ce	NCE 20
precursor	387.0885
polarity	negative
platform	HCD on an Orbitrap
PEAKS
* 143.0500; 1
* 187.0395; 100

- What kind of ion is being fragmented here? [M-H]-
- Exact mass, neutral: 388.0947
- Formulas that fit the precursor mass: C19H13ClN8 (+1.6 ppm), C17H12N10S (-2.4 ppm), C15H20F4O5S (-2.5 ppm), C23H16O6 (+2.8 ppm); 90 CHNOPSFCl formulas within 5 ppm
- Which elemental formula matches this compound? C23H16O6
- Fragment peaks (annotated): 187.0395 C11H7O3-
- To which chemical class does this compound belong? Naphthalenecarboxylic acids and derivatives
- Functional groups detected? carboxylic acid, phenol, benzene ring
- SMILES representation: O=C(O)c1cc2ccccc2c(Cc2c(O)c(C(=O)O)cc3ccccc23)c1O
- Annotated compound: Pamoic acid
